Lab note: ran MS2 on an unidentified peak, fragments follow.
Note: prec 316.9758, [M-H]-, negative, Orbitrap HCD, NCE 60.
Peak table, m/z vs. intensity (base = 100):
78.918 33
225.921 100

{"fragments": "225.921 C7H3BrN2S-, 78.918 Br-", "diagnostic_ions": "78.918 = bromide", "formula": "C14H11BrN2S", "groups": "benzene ring, imidazole, aryl bromide", "smiles": "S=c1[nH]c2cc(Br)ccc2n1Cc1ccccc1", "name": "3-benzyl-6-bromo-1H-benzimidazole-2-thione"}
